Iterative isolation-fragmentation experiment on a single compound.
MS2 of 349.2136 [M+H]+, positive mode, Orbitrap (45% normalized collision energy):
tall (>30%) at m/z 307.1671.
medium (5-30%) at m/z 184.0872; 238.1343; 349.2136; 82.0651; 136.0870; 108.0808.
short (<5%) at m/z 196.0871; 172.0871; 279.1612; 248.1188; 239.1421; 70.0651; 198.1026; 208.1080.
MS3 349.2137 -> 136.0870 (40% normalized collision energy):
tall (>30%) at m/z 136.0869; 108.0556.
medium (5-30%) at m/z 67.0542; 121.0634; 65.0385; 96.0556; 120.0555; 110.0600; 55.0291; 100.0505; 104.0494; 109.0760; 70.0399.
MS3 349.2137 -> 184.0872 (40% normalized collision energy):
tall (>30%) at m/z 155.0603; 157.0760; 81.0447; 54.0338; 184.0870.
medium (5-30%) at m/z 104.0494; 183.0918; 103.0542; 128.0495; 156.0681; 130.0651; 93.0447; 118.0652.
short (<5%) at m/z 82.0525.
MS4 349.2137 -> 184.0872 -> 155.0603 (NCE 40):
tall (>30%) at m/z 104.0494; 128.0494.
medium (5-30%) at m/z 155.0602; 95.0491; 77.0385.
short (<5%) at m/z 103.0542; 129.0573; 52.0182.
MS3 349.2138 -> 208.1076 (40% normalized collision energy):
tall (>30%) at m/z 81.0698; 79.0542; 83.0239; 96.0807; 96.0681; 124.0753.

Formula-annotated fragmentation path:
C20H25N6+ -(C13H15N3)-> C7H10N3+
C20H25N6+ -(C9H15N3)-> C11H10N3+ -(CH3N)-> C10H7N2+
{"formula": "C20H24N6", "smiles": "CC(C)n1cnnc1C1CCN(c2ccnc(-c3ccccc3)n2)CC1"}
